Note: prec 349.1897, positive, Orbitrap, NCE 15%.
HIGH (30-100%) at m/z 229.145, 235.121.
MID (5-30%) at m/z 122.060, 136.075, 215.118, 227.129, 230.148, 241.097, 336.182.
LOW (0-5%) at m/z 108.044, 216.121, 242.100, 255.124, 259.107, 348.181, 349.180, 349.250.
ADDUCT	[M]+
NEUTRAL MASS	349.1903
FORMULA	C20H23N5O
FRAGMENTS	229.145 C13H17N4+, 136.075 C8H10NO+, 122.060 C7H8NO+
